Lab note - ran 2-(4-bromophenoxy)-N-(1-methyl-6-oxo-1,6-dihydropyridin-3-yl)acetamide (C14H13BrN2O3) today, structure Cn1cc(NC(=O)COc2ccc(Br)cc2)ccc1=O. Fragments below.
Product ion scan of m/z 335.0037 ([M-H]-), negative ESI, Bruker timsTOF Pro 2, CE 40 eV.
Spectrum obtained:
170.9451; 1000 C6H4BrO- | 78.9195; 685 Br- | 276.9989; 57 C12H10BrN2O-
Ion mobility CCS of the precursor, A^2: 173.7
